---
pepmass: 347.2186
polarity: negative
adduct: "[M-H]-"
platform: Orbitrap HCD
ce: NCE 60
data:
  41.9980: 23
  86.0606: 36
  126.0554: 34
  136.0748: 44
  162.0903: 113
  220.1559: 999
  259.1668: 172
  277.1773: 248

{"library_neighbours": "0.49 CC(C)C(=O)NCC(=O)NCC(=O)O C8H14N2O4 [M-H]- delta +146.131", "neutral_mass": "348.2274", "formula": "C17H28N6O2", "precursor_ion": "C17H27N6O2-", "smiles": "CN1CCN(c2nc(C)c(NC(=O)CNC(=O)CCC)c(C)n2)CC1"}
